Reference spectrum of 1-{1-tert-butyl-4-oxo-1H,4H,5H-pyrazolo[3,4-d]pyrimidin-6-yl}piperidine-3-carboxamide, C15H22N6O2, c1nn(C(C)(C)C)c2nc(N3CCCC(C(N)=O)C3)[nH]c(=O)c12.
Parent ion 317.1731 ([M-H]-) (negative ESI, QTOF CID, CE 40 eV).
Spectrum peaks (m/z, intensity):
98.0618:6[C5H8NO-] 133.0149:6[C5HN4O-] 149.0342:14 150.0421:40[C5H4N5O-] 162.0417:4[C6H4N5O-] 206.1046:100[C9H12N5O-] 218.1053:18[C10H12N5O-] 232.1197:7[C11H14N5O-]
